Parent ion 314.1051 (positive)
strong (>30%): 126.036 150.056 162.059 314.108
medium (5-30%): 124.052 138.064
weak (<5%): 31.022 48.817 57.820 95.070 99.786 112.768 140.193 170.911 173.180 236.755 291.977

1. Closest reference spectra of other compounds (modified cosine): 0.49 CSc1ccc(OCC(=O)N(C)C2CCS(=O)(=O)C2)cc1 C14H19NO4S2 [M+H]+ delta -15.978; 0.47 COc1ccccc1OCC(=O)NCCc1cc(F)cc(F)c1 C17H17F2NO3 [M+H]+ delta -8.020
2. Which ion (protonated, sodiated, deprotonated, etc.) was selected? [M+H]+
3. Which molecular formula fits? C14H19NO5S
4. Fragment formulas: 162.059 C6H12NO2S+; 150.056 C8H8NO2+; 124.052 C7H8O2+
5. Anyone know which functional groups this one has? amide; sulfone; methoxy; benzene ring
6. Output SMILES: COc1ccc(OCC(=O)NCC2CCS(=O)(=O)C2)cc1
7. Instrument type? Bruker timsTOF Pro 2
8. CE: 20 eV
9. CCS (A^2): 175.4
